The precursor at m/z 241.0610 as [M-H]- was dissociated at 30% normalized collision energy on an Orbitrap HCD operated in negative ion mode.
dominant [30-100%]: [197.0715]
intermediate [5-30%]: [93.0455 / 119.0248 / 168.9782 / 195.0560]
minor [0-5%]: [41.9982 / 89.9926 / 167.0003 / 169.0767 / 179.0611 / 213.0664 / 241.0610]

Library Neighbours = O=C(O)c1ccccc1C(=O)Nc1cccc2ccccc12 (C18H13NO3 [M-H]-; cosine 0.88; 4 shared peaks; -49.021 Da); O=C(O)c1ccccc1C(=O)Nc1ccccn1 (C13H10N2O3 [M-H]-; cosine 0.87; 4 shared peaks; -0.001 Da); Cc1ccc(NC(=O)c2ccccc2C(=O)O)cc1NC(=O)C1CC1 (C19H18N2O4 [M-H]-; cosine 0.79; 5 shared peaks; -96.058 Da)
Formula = C13H10N2O3
Neutral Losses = CO2 (carbon dioxide) to 197.0715; CH2O2 (formic acid (or H2O + CO)) to 195.0560
Diagnostic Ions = 41.9982 = cyanate
Smiles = O=C(Nc1cnccc1C(=O)O)c1ccccc1
